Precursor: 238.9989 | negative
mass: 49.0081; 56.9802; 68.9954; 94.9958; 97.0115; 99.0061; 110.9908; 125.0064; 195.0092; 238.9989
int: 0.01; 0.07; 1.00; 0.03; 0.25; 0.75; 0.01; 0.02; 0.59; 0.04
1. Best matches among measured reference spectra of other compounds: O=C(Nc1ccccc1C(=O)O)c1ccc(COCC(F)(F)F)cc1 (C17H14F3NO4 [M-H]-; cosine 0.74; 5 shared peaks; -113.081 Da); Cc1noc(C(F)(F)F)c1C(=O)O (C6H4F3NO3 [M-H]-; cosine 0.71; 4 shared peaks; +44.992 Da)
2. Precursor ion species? [M-H]-
3. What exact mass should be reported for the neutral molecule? 240.0068
4. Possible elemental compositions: C5H6ClFN4O4 (+0.1 ppm), C14H8S2 (-2.4 ppm), C8H7F3O3S (-2.6 ppm), C10H5FO6 (-3.5 ppm); 10 CHNOPSFCl formulas within 5 ppm
5. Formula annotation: C8H7F3O3S
6. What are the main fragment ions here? 195.0092 C7H6F3OS-, 99.0061 C2H2F3O-, 97.0115 C5H5S-, 68.9954 CF3-
7. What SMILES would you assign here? O=C(O)c1ccc(COCC(F)(F)F)s1
8. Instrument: Orbitrap ID-X, MSn scans merged into one pseudo-MS2
9. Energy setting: merged NCE 15/20/40/60
